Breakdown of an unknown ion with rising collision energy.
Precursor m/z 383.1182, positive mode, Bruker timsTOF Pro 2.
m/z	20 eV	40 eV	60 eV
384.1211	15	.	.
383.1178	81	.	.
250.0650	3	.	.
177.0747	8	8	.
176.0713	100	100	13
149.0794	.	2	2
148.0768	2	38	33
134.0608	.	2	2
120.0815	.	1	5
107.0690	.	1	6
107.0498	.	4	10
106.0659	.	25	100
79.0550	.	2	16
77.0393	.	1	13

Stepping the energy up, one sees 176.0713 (C10H10NO2+) lose its lead to 106.0659 (C7H8N+).
Ion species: [M+H]+
Note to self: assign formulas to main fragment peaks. 176.0713 C10H10NO2+; 148.0768 C9H10NO+; 107.0498 C7H7O+; 106.0659 C7H8N+; 79.0550 C6H7+; 77.0393 C6H5+
Which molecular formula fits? C19H18N4O3S
Structural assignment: COc1ccc(-c2nsc(NC(=O)c3cc(NC(C)=O)ccc3C)n2)cc1
